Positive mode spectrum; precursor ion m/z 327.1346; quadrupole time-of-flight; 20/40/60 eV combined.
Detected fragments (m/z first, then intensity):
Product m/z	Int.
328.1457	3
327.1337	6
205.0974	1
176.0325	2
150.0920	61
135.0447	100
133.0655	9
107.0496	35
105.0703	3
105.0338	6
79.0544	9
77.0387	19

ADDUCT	[M+H]+
FORMULA	C18H18N2O4
SMILES	O=C(NCc1ccc2c(c1)OCO2)NCC1Cc2ccccc2O1
NAME	1-[(1,3-dioxaindan-5-yl)methyl]-3-[(2,3-dihydro-1-benzofuran-2-yl)methyl]urea
